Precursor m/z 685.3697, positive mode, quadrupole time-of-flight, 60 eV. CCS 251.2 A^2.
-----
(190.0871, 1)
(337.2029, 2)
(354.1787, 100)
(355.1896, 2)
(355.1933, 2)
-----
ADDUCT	[2M+Na]+
FORMULA	C18H25N3O3
FRAGMENTS	354.1787 C18H25N3NaO3+
SMILES	CC(C)C(C(=O)N(C)Cc1ccc(C(N)=O)cc1)N1CCCC1=O
